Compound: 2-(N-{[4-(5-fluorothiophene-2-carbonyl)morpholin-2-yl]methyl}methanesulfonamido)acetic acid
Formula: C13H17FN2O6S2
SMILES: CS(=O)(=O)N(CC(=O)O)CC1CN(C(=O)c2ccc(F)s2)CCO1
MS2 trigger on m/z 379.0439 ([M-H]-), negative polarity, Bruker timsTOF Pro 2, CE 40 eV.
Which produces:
63.963 213 O2S-
74.025 73 C2H4NO2-
78.987 999 CH3O2S-
80.981 32 C4HS-
86.025 150 C3H4NO2-
93.998 41 CH4NO2S-
100.987 78
108.013 120 C2H6NO2S-
138.004 22
188.019 247 C7H7FNO2S-
197.093 36
201.998 114
237.070 141 C11H13N2O2S-
247.073 185
301.068 691 C12H14FN2O4S-
315.048 137 C12H15N2O4S2-
315.058 29
